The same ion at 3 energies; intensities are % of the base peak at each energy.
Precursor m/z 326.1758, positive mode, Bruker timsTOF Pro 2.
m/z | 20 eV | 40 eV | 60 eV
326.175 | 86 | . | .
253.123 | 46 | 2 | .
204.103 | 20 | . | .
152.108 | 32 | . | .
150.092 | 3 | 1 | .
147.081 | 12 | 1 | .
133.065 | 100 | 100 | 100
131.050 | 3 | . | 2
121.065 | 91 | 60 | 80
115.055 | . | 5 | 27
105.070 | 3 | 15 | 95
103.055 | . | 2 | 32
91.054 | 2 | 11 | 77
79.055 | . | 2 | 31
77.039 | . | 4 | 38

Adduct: [M+H]+
Fragments: 204.103 C12H14NO2+, 152.108 C9H14NO+, 147.081 C10H11O+, 133.065 C9H9O+, 121.065 C8H9O+, 115.055 C9H7+, 105.070 C8H9+, 103.055 C8H7+
Formula: C20H23NO3
Smiles: COc1cccc(CN(C)C(=O)CC2OCCc3ccccc32)c1
